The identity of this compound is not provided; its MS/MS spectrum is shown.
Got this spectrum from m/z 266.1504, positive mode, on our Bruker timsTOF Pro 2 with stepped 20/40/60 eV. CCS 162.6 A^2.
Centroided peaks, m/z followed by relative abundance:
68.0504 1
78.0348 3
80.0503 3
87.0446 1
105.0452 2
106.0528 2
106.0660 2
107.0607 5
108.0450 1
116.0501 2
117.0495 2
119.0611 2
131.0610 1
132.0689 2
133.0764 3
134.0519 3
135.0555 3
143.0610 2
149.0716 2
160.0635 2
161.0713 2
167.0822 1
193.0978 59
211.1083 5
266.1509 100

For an [M+H]+ ion, the uncharged species has mass 266.1504 - 1.0073 = 265.1431 Da.
Entry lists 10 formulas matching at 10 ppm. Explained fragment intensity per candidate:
C13H19N3O3 +1.8 ppm, 87%
C8H20ClN7O +5.0 ppm, 62%
C7H20N7O2P +5.7 ppm, 82%
The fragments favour C13H19N3O3 (+1.8 ppm; RDBE 6).
Reading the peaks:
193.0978 C10H13N2O2+, loss of C3H7NO
107.0607 C6H7N2+, loss of C7H13NO3
80.0503 C5H6N+, loss of C8H14N2O3
Which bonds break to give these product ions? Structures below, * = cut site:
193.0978 *c1cc(N2CC(O)C(OC)C2)ccn1
80.0503 *c1ccnc(*)c1
Identified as COC1CN(c2ccnc(C(=O)N(C)C)c2)CC1O (molecular formula C13H19N3O3).
